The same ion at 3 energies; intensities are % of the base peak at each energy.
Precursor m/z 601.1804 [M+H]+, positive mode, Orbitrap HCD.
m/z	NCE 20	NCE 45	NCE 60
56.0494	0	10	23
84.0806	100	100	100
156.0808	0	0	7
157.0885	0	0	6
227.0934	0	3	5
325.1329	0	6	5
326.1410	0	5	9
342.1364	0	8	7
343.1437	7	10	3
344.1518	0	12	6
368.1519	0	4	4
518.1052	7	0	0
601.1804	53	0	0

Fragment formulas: 84.0806 C5H10N+; 56.0494 C3H6N+
Best-fit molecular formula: C31H29ClN6O3S
What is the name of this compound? Kira8
Any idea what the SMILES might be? Cc1ccc2c(NS(=O)(=O)c3ccccc3Cl)cccc2c1Oc1ncccc1-c1ccnc(NC2CCCNC2)n1
